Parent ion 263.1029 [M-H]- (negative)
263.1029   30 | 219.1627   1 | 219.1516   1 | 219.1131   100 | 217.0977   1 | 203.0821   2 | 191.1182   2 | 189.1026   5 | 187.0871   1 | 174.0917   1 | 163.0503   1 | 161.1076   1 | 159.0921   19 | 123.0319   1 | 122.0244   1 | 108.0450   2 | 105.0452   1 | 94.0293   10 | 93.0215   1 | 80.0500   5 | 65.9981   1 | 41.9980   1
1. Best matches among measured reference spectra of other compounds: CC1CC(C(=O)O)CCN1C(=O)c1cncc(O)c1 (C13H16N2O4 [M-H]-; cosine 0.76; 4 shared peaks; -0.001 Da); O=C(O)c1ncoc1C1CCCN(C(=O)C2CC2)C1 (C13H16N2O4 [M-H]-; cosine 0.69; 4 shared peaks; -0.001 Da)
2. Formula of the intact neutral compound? C13H16N2O4
3. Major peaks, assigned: 219.1131 C12H15N2O2-, 189.1026 C11H13N2O-, 159.0921 C10H11N2-, 94.0293 C5H4NO-, 80.0500 C5H6N-
4. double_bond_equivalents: 7
5. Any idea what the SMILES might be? COc1ccnc(C(=O)NC(CC2CC2)C(=O)O)c1
6. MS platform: Orbitrap ID-X
7. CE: NCE 20/30/60 merged
